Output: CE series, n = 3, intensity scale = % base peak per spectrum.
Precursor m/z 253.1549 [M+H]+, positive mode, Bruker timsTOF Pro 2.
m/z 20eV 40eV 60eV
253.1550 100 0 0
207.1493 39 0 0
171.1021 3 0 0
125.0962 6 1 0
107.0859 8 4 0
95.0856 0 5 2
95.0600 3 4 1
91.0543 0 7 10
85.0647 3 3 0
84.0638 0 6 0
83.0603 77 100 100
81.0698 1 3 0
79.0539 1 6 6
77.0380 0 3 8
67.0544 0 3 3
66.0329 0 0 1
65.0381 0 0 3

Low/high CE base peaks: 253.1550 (C13H21N2O3+) / 83.0603 (C4H7N2+).
FORMULA: C13H20N2O3
SMILES: Cc1cnn(C(C)(CC2CCOCC2)C(=O)O)c1
